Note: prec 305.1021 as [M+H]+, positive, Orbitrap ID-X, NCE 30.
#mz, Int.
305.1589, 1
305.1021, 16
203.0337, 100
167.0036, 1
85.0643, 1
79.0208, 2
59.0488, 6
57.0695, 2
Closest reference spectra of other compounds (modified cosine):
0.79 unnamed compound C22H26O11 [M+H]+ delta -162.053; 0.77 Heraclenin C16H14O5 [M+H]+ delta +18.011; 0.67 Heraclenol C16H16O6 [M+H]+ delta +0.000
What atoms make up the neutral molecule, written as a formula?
C16H16O6
Natural-product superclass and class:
Shikimates and Phenylpropanoids; Coumarins
Notes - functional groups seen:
alcohol; benzene ring; furan
Which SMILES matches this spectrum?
CC(C)(O)C(O)COc1c2ccoc2cc2oc(=O)ccc12
Name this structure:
Oxypeucedanin
Most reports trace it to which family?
Apiaceae
